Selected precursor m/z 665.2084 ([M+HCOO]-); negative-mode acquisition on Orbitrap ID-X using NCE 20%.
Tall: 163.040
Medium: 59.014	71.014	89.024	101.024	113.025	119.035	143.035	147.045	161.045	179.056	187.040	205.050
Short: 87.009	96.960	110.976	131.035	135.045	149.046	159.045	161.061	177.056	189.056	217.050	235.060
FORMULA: C30H36O14
SMILES: CC1=CC(=O)C2(OC3OC(C)C(O)C(O)C3OC(=O)C=Cc3ccccc3)C=COC(OC3OC(CO)C(O)C(O)C3O)C12
